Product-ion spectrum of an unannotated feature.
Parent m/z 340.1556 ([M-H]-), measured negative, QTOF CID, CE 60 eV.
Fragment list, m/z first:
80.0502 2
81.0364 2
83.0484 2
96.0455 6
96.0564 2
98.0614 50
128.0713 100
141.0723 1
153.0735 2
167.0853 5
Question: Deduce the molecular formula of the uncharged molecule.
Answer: C20H23NO4
Question: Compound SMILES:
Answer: O=C(O)C(CNC(=O)C1CCCOC1)Cc1ccc2ccccc2c1
